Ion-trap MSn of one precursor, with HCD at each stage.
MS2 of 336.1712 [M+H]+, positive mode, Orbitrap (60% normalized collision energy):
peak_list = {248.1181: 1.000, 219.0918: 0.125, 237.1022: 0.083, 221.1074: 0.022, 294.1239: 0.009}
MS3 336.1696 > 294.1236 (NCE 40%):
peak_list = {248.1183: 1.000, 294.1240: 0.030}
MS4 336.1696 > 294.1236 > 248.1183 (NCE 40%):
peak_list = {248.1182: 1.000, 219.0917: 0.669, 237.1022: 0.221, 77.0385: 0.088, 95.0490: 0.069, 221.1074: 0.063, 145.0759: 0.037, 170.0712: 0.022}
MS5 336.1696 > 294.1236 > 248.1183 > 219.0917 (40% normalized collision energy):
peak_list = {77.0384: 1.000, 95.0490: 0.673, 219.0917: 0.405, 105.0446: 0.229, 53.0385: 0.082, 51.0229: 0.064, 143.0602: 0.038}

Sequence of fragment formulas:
C20H22N3O2+ -(C3H6)-> C17H16N3O2+ -(CH2O2)-> C16H14N3+ -(CH3N)-> C15H11N2+
Anyone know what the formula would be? C20H21N3O2
What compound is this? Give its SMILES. Cc1ccc2nc(NCC(=O)OC(C)C)nc(-c3ccccc3)c2c1
